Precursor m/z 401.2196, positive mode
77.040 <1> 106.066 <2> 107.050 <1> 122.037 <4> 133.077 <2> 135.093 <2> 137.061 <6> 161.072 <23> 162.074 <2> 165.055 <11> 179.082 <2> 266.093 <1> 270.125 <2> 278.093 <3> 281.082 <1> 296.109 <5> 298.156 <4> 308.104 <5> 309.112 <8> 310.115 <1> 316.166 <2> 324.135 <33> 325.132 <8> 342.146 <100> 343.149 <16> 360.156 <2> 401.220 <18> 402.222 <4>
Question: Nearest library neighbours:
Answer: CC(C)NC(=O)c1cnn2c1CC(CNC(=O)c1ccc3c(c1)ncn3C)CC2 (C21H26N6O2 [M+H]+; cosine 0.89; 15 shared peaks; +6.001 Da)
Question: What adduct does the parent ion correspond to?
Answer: [M+H]+
Question: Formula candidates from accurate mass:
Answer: C21H28N4O4 (+3.2 ppm), C16H34FN2O6P (-3.8 ppm), C18H32N4O4S (-5.3 ppm); 80 CHNOPSFCl formulas within 10 ppm
Question: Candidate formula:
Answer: C21H28N4O4
Question: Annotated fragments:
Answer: 342.146 C18H20N3O4+; 324.135 C18H18N3O3+; 161.072 C9H9N2O+
Question: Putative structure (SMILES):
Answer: COc1cc(OC)cc(C(=O)NCC2CCn3ncc(C(=O)NC(C)C)c3C2)c1
Question: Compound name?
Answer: 5-{[(3,5-dimethoxyphenyl)formamido]methyl}-N-(propan-2-yl)-4H,5H,6H,7H-pyrazolo[1,5-a]pyridine-3-carboxamide
Question: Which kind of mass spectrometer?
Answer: Bruker timsTOF Pro 2
Question: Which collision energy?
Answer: 20/40/60 eV combined
Question: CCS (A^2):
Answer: 199.1
